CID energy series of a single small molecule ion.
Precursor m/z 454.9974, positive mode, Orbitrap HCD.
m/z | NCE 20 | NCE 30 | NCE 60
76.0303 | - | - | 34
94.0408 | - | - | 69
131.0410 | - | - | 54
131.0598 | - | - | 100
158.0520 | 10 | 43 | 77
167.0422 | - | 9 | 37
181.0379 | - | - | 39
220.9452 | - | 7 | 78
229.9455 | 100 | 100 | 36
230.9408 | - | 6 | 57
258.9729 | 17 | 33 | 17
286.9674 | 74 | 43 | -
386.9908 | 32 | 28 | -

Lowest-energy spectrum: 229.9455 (C7H5IN+) on top. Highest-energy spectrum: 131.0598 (C8H7N2+) on top.
What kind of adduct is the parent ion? [M+H]+
Assigned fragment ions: 386.9908 C13H10F2IN4+, 286.9674 C9H8IN2O+, 258.9729 C8H8IN2+, 229.9455 C7H5IN+, 181.0379 C6H5F4N2+, 158.0520 C6H6F2N3+, 131.0598 C8H7N2+, 131.0410 C5H5F2N2+
Formula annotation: C14H11F4IN4O
What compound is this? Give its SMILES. O=C(Cn1nc(C(F)F)cc1C(F)F)NN=Cc1cccc(I)c1
